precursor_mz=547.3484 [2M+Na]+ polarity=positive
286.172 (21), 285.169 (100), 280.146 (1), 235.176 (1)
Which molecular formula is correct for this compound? C14H22N4O
Give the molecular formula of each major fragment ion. 285.169 C14H22N4NaO+
MS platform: Bruker timsTOF Pro 2
Collision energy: stepped 20/40/60 eV
CCS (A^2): 234.7
